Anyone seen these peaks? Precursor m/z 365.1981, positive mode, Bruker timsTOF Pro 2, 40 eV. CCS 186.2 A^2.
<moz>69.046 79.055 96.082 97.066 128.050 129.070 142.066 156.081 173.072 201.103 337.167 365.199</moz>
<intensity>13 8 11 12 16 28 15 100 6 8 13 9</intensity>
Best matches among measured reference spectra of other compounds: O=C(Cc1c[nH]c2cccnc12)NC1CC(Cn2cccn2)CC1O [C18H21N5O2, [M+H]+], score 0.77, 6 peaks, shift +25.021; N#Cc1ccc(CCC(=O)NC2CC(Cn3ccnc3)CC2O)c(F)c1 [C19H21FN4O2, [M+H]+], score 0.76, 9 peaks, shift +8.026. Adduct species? [M+H]+. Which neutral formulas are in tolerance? C21H24N4O2 (+2.5 ppm), C13H25F5N4O2 (+2.9 ppm), C18H30F2O3S (+6.7 ppm), C18H34ClO3P (-7.1 ppm); 49 CHNOPSFCl formulas within 10 ppm. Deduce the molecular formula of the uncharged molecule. C21H24N4O2. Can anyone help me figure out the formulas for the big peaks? 337.167 C19H21N4O2+, 156.081 C11H10N+, 142.066 C10H8N+, 129.070 C10H9+, 128.050 C9H6N+, 97.066 C6H9O+, 96.082 C6H10N+, 69.046 C3H5N2+. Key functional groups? amide; alcohol; nitrile; benzene ring; imidazole. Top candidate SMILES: N#Cc1cccc(C2(C(=O)NC3CC(Cn4ccnc4)CC3O)CCC2)c1.
